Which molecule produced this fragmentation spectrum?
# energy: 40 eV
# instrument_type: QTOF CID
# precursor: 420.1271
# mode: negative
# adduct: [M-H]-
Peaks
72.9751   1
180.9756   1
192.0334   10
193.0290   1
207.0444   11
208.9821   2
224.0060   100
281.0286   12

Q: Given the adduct [M-H]-, what is the neutral mass? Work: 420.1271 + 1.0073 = 421.1344 Da.
The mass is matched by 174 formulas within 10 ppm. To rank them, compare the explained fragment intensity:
C14H21F2N7O4S 0.0 ppm, 100%
C19H24ClN5O2S +1.1 ppm, 100%
C18H24N5O3PS +1.5 ppm, 100%
Fragment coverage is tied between C19H24ClN5O2S and C14H21F2N7O4S; the assignment is C19H24ClN5O2S (+1.1 ppm, RDBE 10).
Fragment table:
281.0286 C11H10ClN4OS-, loss of C8H13NO
224.0060 C9H7ClN3S-, loss of C10H16N2O2
192.0334 C9H7ClN3-, loss of C10H16N2O2S
Give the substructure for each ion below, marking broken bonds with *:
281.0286 *NC(=O)CSc1nnc(-c2ccccc2Cl)n1C
224.0060 *Sc1nnc(-c2ccccc2Cl)n1C
192.0334 *c1nnc(-c2ccccc2Cl)n1C
Record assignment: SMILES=CC1CCCCC1NC(=O)NC(=O)CSc1nnc(-c2ccccc2Cl)n1C; formula=C19H24ClN5O2S
